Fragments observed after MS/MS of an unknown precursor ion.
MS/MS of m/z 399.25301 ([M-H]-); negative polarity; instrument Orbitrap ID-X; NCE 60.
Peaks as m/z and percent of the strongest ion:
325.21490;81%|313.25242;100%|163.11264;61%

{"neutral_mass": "400.2614", "fragments": "325.21490 C22H29O2-, 313.25242 C22H33O-, 163.11264 C11H15O-", "formula": "C25H36O4", "smiles": "C1CC2(C)C(C(C)C(=O)O)CCC2(C)C2C(=O)C=C3C(CCC(=O)C3(C)C)C12C"}
